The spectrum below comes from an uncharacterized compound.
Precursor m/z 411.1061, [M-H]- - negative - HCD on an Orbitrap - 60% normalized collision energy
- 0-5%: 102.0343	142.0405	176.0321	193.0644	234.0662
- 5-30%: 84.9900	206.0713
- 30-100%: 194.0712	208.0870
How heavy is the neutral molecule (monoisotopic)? 412.1147
Elemental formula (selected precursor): C21H14F3N4O2-
Note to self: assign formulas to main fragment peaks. 208.0870 C13H10N3-; 206.0713 C13H8N3-; 194.0712 C12H8N3-
Looking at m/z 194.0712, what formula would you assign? C12H8N3-
Which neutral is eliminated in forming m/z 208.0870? C8H4F3NO2
What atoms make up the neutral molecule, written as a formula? C21H15F3N4O2
Rings/DBs: 15
Functional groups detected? amide; benzene ring; pyridine; imidazole; trifluoromethyl
Proposed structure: O=C(Cn1c(-c2ccccn2)nc2ccccc21)Nc1ccc(OC(F)(F)F)cc1
